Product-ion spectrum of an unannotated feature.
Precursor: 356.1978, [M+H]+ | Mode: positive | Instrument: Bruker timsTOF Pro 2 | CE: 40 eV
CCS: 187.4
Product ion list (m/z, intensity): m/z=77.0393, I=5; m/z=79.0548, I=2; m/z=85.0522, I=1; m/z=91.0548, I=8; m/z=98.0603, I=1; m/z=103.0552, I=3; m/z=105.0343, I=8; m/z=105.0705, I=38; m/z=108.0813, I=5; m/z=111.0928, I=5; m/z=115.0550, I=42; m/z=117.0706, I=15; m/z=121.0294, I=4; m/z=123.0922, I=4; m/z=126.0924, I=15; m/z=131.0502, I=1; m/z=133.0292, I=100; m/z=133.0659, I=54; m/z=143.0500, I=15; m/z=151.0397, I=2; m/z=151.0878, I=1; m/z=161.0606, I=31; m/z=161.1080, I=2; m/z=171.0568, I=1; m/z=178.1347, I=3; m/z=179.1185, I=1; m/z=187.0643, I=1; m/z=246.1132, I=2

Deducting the [M+H]+ adduct from the precursor gives 356.1978 - 1.0073 = 355.1905 Da.
For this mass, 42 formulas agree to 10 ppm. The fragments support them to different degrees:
C13H25N9OS +0.7 ppm, 100%
C20H25N3O3 +2.6 ppm, 100%
C15H26ClN7O +5.0 ppm, 96%
C14H26N7O2P +5.5 ppm, 100%
C13H22FN9O2 +7.0 ppm, 100%
Result: C20H25N3O3 (+2.6 ppm, RDBE 10). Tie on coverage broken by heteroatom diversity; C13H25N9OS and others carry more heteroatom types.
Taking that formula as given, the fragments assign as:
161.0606 C10H9O2+, loss of C10H17N3O
143.0500 C10H7O+, loss of C10H19N3O2
133.0659 C9H9O+, loss of C11H17N3O2
133.0292 C8H5O2+, loss of C12H21N3O
117.0706 C9H9+, loss of C11H17N3O3
115.0550 C9H7+, loss of C11H19N3O3
105.0705 C8H9+, loss of C12H17N3O3
Fragment-to-structure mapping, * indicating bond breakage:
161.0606 *C(=O)c1ccccc1OC1CC1
133.0659 *c1ccccc1OC1CC1
The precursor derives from 2-cyclopropoxy-N-[(2R,3S)-2-(1,3,5-trimethyl-1H-pyrazol-4-yl)oxolan-3-yl]benzamide (C20H25N3O3), SMILES Cc1c(C2OCCC2NC(=O)c2ccccc2OC2CC2)c(C)nn1C.
